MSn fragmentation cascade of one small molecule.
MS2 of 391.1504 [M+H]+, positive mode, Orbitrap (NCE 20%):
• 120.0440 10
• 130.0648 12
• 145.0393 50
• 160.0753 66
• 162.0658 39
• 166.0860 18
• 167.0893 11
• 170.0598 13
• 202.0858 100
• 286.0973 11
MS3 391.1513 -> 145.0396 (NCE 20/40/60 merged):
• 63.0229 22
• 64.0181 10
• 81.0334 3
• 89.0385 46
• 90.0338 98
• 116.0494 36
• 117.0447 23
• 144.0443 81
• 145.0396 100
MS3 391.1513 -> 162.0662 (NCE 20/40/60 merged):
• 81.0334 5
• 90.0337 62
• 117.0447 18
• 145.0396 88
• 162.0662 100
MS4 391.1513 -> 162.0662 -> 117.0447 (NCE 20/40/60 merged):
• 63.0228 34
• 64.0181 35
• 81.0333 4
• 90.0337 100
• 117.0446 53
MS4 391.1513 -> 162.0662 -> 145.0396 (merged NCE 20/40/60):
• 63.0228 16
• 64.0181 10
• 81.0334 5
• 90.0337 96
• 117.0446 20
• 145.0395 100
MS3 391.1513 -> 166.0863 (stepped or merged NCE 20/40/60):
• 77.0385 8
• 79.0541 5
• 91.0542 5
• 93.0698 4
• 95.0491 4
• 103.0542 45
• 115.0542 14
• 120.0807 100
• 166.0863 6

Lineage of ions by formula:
C20H19N6O3+ -(C11H7N5O)-> C9H12NO2+
formula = C20H18N6O3
class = Benzenoids > Benzene and substituted derivatives
smiles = COC(=O)C(Cc1c[nH]c2ccccc12)NC(=O)c1ccccc1-n1cnnn1
